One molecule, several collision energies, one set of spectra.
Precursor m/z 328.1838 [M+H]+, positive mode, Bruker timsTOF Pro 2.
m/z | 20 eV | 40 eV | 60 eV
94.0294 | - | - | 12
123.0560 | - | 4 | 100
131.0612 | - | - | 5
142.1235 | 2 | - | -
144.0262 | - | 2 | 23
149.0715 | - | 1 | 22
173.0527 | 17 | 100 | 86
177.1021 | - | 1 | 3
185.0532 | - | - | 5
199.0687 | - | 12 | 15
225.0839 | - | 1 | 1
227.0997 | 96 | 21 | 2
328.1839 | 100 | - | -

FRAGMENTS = 227.0997 C11H13F2N2O+, 199.0687 C9H9F2N2O+, 173.0527 C7H7F2N2O+, 149.0715 C8H9N2O+, 144.0262 C6H4F2NO+
FORMULA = C16H23F2N3O2
SMILES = CC1CN(C2CCN(c3ccc(OC(F)F)cn3)CC2)CCO1
